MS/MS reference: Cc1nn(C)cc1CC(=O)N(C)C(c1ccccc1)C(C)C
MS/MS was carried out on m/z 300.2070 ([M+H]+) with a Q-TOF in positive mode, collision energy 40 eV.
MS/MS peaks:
(68.049 4); (69.057 3); (91.055 100);
(105.070 10); (109.076 35); (120.081 3);
(133.102 3); (137.071 12); (166.098 3);
(168.113 5); (242.129 2)
CCS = 181.4
